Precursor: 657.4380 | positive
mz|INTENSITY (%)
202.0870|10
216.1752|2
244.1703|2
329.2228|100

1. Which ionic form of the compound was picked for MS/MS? [2M+H]+
2. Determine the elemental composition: C20H28N2O2
3. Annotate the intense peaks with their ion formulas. 329.2228 C20H29N2O2+, 202.0870 C12H12NO2+
4. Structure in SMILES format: C1CCN(Cc2ccc(C(=O)N3CC(CC)CCC3C)cc2)C1=O
5. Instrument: Bruker timsTOF Pro 2
6. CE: stepped 20/40/60 eV
7. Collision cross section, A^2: 255.5
